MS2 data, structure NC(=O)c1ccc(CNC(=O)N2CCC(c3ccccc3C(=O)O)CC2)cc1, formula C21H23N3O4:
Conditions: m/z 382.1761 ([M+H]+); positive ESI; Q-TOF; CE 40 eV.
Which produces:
106.0659 8
115.0551 4
117.0707 41
128.0628 14
131.0866 3
134.0611 9
143.0863 100
145.0660 3
145.1019 6
153.0704 3
157.0654 3
159.0811 4
160.0402 2
170.0971 18
171.0828 18
172.0814 2
188.1077 29
206.1188 36
214.0867 2
